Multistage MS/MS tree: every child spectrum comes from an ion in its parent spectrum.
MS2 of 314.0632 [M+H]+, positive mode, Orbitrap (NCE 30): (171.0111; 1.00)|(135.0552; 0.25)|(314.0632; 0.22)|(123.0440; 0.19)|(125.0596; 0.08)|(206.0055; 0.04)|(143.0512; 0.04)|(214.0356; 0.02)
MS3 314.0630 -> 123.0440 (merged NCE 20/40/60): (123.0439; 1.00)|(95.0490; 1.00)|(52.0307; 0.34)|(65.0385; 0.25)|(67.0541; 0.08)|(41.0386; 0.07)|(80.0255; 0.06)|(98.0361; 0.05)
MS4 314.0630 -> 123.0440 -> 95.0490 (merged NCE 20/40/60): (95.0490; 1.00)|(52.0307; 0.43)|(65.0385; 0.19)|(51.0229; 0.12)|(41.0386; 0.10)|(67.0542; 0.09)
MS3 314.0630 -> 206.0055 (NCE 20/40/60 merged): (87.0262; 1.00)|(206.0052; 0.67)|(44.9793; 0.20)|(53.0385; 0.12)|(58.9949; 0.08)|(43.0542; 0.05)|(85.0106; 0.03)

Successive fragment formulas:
C12H16N3O3S2+ -(C7H8O)-> C5H8N3O2S2+
FORMULA	C12H15N3O3S2
SMILES	COc1ccc(S(=O)(=O)Nc2nnc(C(C)C)s2)cc1
NAME	N-(5-isopropyl-1,3,4-thiadiazol-2-yl)-4-methoxybenzenesulfonamide
